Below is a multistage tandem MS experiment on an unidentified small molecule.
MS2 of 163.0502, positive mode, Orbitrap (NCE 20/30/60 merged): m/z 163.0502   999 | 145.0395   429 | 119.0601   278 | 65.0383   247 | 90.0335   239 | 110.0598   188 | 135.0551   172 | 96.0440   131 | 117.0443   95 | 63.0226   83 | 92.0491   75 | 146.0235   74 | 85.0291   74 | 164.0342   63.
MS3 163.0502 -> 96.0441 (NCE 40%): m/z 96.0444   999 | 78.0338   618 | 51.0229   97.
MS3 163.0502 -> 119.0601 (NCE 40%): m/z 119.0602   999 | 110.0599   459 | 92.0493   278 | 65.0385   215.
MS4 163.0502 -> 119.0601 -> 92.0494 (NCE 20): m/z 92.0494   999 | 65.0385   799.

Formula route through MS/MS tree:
C8H7N2O2+ -(CO2)-> C7H7N2+ -(CHN)-> C6H6N+
Adduct: [M+H]+
Formula: C8H6N2O2
Smiles: O=C(O)c1cnn2ccccc12
